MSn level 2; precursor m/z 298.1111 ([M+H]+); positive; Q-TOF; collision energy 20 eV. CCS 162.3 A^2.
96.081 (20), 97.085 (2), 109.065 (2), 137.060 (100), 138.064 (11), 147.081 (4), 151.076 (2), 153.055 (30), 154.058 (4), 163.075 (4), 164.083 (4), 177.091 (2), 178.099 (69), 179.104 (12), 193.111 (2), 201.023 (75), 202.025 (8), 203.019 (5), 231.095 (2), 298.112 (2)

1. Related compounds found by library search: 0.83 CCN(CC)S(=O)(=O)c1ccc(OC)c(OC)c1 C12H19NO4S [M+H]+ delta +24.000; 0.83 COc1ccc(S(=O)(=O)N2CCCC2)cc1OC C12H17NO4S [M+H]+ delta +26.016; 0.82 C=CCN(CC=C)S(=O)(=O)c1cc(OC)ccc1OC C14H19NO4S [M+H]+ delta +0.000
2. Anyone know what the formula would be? C14H19NO4S
3. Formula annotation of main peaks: 201.023 C8H9O4S+, 137.060 C8H9O2+, 96.081 C6H10N+
4. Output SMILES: C(C=C)N(CC=C)S(=O)(=O)c1ccc(OC)c(OC)c1
